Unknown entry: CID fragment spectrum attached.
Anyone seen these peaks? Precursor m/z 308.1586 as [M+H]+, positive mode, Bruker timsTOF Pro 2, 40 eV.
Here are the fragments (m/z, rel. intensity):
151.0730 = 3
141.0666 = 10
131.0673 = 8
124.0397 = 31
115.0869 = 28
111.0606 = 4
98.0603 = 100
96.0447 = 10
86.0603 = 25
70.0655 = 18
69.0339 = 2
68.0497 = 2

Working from [M+H]+: M = 308.1586 - 1.0073 = 307.1513 Da.
Elemental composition C13H20F3N3O2 (+1.8 ppm, RDBE 4), picked from 22 formulas within 10 ppm.
Here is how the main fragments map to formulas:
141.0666 C6H9N2O2+, loss of C7H12F3N
124.0397 C6H6NO2+, loss of C7H15F3N2
115.0869 C5H11N2O+, loss of C8H10F3NO
98.0603 C5H8NO+, loss of C8H13F3N2O
96.0447 C5H6NO+, loss of C8H15F3N2O
86.0603 C4H8NO+, loss of C9H13F3N2O
70.0655 C4H8N+, loss of C9H13F3N2O2; pyrrolinium (proline/pyrrolidine immonium)
Assign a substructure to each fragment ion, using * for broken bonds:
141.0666 *C(=O)N1CCC(C(N)=O)C1
124.0397 *C(=O)C1CCN(C(*)=O)C1
115.0869 *N1CCC(C(N)=O)C1
70.0655 *C1CCN(*)C1
Which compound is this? N1-[4-(trifluoromethyl)cyclohexyl]pyrrolidine-1,3-dicarboxamide, C13H20F3N3O2, SMILES NC(=O)C1CCN(C(=O)NC2CCC(C(F)(F)F)CC2)C1.
